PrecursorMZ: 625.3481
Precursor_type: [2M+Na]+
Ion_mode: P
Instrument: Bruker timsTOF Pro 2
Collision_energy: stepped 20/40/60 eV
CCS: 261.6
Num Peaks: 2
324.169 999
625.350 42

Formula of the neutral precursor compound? C17H23N3O2
